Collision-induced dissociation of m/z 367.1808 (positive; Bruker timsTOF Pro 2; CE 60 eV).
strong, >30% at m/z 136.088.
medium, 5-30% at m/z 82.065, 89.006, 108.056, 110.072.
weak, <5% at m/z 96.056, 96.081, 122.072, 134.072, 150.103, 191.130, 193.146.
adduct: [M+H]+
formula: C17H26N4O3S
smiles: O=C(N1CCC(c2nncn2C2CC2)CC1)C(C)(C)S(=O)(=O)C1CC1
